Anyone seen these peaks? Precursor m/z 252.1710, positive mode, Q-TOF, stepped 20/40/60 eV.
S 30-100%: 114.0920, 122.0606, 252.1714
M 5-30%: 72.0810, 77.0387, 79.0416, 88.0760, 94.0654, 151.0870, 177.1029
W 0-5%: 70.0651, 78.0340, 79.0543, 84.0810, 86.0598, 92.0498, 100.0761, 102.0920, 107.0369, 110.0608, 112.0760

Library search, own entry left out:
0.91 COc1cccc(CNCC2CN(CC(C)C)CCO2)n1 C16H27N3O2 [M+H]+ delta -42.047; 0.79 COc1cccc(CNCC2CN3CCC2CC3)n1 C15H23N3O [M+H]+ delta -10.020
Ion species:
[M+H]+
Which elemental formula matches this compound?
C13H21N3O2
Parent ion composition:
C13H22N3O2+
Major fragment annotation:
122.0606 C7H8NO+; 114.0920 C6H12NO+; 88.0760 C4H10NO+
Groups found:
methoxy; secondary amine; tertiary amine; pyridine; morpholine
Proposed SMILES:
COc1cccc(CNCC2CN(C)CCO2)n1
